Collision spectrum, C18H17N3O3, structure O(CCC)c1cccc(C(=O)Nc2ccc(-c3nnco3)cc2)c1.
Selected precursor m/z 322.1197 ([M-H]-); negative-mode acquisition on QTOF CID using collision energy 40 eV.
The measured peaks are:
{92.027: 42, 143.026: 8, 158.036: 4, 194.061: 3, 235.051: 11, 236.059: 100, 279.114: 64}
